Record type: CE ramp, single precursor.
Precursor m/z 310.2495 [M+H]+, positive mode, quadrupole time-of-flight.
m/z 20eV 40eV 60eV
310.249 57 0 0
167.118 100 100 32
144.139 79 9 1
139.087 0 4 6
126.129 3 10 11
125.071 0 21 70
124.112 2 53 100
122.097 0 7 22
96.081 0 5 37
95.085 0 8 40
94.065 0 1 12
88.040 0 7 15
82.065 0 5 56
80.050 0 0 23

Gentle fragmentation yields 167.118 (C9H15N2O+) as the main ion, while stronger fragmentation makes 124.112 (C8H14N+) the main ion.
What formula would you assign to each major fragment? 167.118 C9H15N2O+; 144.139 C8H18NO+; 126.129 C8H16N+; 125.071 C6H9N2O+; 124.112 C8H14N+; 122.097 C8H12N+; 96.081 C6H10N+; 95.085 C7H11+. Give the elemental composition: C17H31N3O2. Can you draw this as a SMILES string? CN(CC1CCCCC1O)C(=O)NC1CCN(CC=C)CC1. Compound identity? 3-[(2-hydroxycyclohexyl)methyl]-3-methyl-1-[1-(prop-2-en-1-yl)piperidin-4-yl]urea.
